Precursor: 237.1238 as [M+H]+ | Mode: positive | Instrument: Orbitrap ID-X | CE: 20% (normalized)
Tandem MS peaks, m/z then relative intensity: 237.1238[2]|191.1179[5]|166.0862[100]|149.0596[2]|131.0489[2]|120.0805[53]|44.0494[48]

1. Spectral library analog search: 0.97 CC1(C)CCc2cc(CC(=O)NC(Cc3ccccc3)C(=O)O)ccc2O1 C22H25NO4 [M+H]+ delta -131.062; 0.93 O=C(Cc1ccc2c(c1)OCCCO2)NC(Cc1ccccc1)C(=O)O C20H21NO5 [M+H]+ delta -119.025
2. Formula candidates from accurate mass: C12H16N2O3 (+1.8 ppm), C10H18F2N2S (+2.7 ppm), C9H17FN2O4 (-3.0 ppm)
3. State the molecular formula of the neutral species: C12H16N2O3
4. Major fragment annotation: 191.1179 C11H15N2O+; 166.0862 C9H12NO2+; 120.0805 C8H10N+; 44.0494 C2H6N+
5. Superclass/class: Amino acids, peptides, and analogues
6. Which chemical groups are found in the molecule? carboxylic acid; amide; primary amine; benzene ring
7. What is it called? Ala-phe
8. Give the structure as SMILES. CC(N)C(=O)NC(Cc1ccccc1)C(=O)O
